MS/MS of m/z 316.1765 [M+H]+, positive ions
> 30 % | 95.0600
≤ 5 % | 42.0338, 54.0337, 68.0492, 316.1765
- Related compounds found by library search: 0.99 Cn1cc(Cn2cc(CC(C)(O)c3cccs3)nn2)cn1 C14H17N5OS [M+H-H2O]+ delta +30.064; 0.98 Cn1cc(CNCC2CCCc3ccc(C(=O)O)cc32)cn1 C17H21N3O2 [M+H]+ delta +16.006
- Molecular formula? C16H21N5O2
- Which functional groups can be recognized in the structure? amide; pyridine; morpholine; pyrazole
- Structural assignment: CN(Cc1cnn(C)c1)C(=O)c1cc(N2CCOCC2)ccn1
- Instrument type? Orbitrap ID-X
- Collision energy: NCE 20/30/60 merged
